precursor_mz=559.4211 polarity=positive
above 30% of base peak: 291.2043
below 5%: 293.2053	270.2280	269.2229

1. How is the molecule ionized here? [2M+Na]+
2. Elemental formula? C15H28N2O2
3. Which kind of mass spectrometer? Bruker timsTOF Pro 2
4. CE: 20 eV
5. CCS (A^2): 239.9
